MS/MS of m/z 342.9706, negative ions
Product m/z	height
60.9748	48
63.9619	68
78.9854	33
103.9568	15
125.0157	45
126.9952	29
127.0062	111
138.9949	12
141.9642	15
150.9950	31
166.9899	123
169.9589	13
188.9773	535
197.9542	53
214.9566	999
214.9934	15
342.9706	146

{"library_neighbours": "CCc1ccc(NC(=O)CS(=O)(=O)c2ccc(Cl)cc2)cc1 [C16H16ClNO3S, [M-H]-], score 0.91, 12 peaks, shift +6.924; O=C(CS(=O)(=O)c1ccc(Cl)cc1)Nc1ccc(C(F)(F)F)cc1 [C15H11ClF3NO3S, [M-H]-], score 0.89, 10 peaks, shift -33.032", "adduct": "[M-H]-", "candidate_formulas": "C16H6Cl2F4 (-1.1 ppm), C13H10Cl2N2O3S (-3.0 ppm), C20H5FOS2 (+3.8 ppm), C8H7ClF2N4O5S (-4.4 ppm); 65 CHNOPSFCl formulas within 5 ppm", "formula": "C13H10Cl2N2O3S", "fragments": "214.9566 C8H4ClO3S-, 127.0062 C5H4ClN2-, 78.9854 CH3O2S-, 63.9619 O2S-, 60.9748 CHOS-", "rdbe": "9", "groups": "amide; sulfone; benzene ring; pyridine; aryl chloride", "smiles": "O=C(CS(=O)(=O)c1ccc(Cl)cc1)Nc1ccc(Cl)cn1", "instrument": "Orbitrap ID-X", "collision_energy": "stepped or merged NCE 20/30/60"}
